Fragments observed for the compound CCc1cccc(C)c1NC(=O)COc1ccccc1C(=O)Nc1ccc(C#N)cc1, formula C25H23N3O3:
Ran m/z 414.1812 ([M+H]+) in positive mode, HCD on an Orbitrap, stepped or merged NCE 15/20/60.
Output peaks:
BEGIN PEAKS
296.1279=1.00 "C18H18NO3+"
148.1119=0.28 "C10H14N+"
133.0885=0.16 "C9H11N+"
120.0806=0.14 "C8H10N+"
121.0282=0.13 "C7H5O2+"
148.0757=0.13 "C9H10NO+"
135.0439=0.10 "C8H7O2+"
268.1329=0.08 "C17H18NO2+"
146.0963=0.07 "C10H12N+"
134.0963=0.04 "C9H12N+"
147.0678=0.04 "C9H9NO+"
131.0728=0.03 "C9H9N+"
158.0964=0.03 "C11H12N+"
414.1813=0.02 "C25H24N3O3+"
END PEAKS
